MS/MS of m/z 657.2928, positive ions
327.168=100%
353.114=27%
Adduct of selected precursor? [2M+H]+. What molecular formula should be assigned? C18H20N2O4. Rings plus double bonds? 10. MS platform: Bruker timsTOF Pro 2. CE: 20 eV. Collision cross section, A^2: 247.4.
